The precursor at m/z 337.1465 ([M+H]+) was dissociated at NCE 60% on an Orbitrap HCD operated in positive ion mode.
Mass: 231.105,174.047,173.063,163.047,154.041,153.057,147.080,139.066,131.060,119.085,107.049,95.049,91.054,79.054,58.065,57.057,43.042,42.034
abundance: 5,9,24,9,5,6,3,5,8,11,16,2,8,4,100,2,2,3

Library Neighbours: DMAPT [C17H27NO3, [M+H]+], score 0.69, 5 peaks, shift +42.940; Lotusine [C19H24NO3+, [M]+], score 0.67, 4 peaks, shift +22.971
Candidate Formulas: C16H18F2N4O2 (-1.7 ppm), C11H21F5N4S (-4.4 ppm), C19H20N4S (-4.9 ppm); 30 CHNOPSFCl formulas within 5 ppm
Formula: C16H18F2N4O2
Groups: urea; benzene ring; pyrazole
Smiles: CC1COc2ccccc2CN1C(=O)Nc1ccn(CC(F)F)n1
